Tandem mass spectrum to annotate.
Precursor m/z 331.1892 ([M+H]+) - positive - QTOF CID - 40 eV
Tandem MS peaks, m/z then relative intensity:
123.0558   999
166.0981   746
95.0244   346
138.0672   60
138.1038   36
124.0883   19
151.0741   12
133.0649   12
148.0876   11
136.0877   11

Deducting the [M+H]+ adduct from the precursor gives 331.1892 - 1.0073 = 330.1819 Da.
Neutral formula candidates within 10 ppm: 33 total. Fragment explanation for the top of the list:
C14H27N4O3P -0.5 ppm, 100%
C16H22N6O2 +4.5 ppm, 100%
C11H23ClN10 +7.1 ppm, 100%
Product-ion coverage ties C16H22N6O2 with C11H23ClN10; formula assigned as C16H22N6O2 (+4.5 ppm, RDBE 9).
Product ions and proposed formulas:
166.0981 C8H12N3O+, loss of C8H11N3O
138.1038 C7H12N3+, loss of C9H11N3O2
138.0672 C6H8N3O+, loss of C10H15N3O
123.0558 C6H7N2O+, loss of C10H16N4O
95.0244 C4H3N2O+, loss of C12H20N4O
Which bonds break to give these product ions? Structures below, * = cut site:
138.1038 *C(*)c1ccnc(N(C)C)n1
138.0672 *N(*)C(=O)c1cnn(CC)c1
123.0558 *C(=O)c1cnn(CC)c1
95.0244 *C(=O)c1cnn(*)c1
Record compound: 4-[4-(1-ethyl-1H-pyrazole-4-carbonyl)morpholin-2-yl]-N,N-dimethylpyrimidin-2-amine [C16H22N6O2] CCn1cc(C(=O)N2CCOC(c3ccnc(N(C)C)n3)C2)cn1
